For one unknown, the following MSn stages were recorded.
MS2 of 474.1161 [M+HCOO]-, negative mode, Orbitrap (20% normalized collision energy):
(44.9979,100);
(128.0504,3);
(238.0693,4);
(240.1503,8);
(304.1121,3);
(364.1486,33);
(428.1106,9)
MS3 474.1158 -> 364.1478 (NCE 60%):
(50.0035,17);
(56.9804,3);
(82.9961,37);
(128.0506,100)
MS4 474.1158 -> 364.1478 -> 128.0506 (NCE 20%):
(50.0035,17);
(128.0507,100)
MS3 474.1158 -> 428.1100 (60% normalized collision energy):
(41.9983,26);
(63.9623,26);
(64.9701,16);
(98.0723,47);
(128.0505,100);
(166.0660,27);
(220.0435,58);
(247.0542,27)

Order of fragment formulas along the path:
C22H24N3O5S2- -(CH2O4S)-> C21H22N3OS-
C22H24N3O5S2- -(CH2O2)-> C21H22N3O3S2-
Formula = C21H23N3O3S2
Name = 1-[4-(4-METHYL-1,1-DIOXIDO-5-PHENYL-3-ISOTHIAZOLYL)-1,4-DIAZEPAN-1-YL]-2-(2-THIENYL)ETHANONE
Smiles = CC1=C(c2ccccc2)S(=O)(=O)N=C1N1CCCN(C(=O)Cc2cccs2)CC1
